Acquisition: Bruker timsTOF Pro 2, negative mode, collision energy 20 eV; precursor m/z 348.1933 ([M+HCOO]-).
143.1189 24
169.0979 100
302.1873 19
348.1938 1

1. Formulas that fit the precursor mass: C17H25N3O2 (+1.4 ppm), C14H26FN3O3 (-2.4 ppm), C12H26ClN7 (+4.2 ppm), C10H22FN9O (+6.5 ppm); 10 CHNOPSFCl formulas within 10 ppm
2. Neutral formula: C17H25N3O2
3. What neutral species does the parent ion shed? CH2O2 (formic acid from the adduct) to 302.1873
4. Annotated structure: CCC(C)NC(=O)C(C)NC(=O)NC1CC1c1ccccc1
5. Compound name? N-(butan-2-yl)-2-{[(2-phenylcyclopropyl)carbamoyl]amino}propanamide
